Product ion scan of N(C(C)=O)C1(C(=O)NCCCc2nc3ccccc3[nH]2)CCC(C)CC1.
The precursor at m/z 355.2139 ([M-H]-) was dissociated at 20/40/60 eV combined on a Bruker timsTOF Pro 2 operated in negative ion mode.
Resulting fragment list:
**Intense, > 30 %** 174.1040; 313.2041; 355.2140
**Moderate, 5–30 %** 130.0538; 155.1192; 157.0772
**Faint, ≤ 5 %** 143.0613; 179.1194
CCS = 185.0
